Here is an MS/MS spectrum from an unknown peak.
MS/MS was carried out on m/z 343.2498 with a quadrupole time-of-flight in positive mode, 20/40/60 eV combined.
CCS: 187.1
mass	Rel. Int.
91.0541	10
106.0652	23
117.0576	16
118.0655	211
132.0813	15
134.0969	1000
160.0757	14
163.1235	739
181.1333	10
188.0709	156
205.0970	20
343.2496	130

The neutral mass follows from [M+H]+ as 343.2498 - 1.0073 = 342.2425 Da.
A 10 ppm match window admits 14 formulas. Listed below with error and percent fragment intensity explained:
C20H30N4O +1.6 ppm, 99%
C17H31FN4O2 -1.7 ppm, 81%
C18H35N2O2P -3.2 ppm, 81%
C13H27FN10 +6.1 ppm, 92%
Most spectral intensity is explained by C20H30N4O; it sits at +1.6 ppm with RDBE 8.
Explained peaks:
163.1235 C10H15N2+, loss of C10H16N2O
134.0969 C9H12N+, loss of C11H19N3O
118.0655 C8H8N+, loss of C12H23N3O
Fragment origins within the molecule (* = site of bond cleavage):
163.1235 *CNC(C)c1ncccc1CC
134.0969 *C(C)c1ncccc1CC
Assigned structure n1cccc(CC)c1C(C)NCC1CCCOC1c1cnn(CC)c1; molecular formula C20H30N4O.
